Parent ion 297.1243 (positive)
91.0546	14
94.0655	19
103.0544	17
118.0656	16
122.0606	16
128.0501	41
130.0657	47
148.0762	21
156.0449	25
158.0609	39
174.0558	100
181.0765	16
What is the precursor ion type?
[M+H-CH3OH]+
Formula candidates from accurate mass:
C18H20N2O4 (+2.8 ppm), C10H25ClN6O2S (-4.8 ppm), C17H23F2O2P (+8.7 ppm); 50 CHNOPSFCl formulas within 10 ppm
Empirical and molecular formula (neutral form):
C18H20N2O4
Note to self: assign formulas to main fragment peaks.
174.0558 C10H8NO2+; 158.0609 C10H8NO+; 156.0449 C10H6NO+; 148.0762 C9H10NO+; 130.0657 C9H8N+; 128.0501 C9H6N+; 103.0544 C8H7+; 94.0655 C6H8N+
Neutral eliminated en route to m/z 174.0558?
C7H9NO
SMILES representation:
CCc1cccc(C(=O)OC)c1NC(=O)c1noc2c1CCCC2
Q: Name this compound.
methyl 3-ethyl-2-(4,5,6,7-tetrahydro-1,2-benzoxazole-3-amido)benzoate
Instrument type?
Bruker timsTOF Pro 2
Collision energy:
40 eV
CCS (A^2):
166.9
